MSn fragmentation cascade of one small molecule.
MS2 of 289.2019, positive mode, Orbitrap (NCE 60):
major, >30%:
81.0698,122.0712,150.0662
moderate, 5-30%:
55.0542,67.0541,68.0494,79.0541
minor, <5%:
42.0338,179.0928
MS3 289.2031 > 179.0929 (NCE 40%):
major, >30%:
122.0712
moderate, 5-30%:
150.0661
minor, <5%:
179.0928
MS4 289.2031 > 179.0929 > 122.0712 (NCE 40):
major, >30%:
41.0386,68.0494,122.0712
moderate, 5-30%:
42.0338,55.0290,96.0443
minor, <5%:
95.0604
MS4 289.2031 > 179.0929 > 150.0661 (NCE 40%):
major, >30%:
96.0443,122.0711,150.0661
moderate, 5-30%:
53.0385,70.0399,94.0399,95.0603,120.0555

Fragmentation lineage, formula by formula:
C16H25N4O+ -(C8H14)-> C8H11N4O+ -(C2H3NO)-> C6H8N3+
C16H25N4O+ -(C8H14)-> C8H11N4O+ -(CH3N)-> C7H8N3O+
Which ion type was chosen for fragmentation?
[M+H]+
What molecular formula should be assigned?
C16H24N4O
Elucidated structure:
O=C(NC1CC1C1CCCCC1)C1CCCn2ncnc21
